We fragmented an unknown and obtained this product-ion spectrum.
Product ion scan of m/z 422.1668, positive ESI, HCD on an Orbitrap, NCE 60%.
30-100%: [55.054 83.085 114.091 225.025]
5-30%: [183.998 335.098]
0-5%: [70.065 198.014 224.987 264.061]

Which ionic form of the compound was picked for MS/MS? [M+H]+. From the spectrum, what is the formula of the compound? C21H28ClN3O2S. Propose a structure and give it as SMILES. Cc1c(Cl)ccc2sc(N(CCN3CCOCC3)C(=O)C3CCCCC3)nc12.
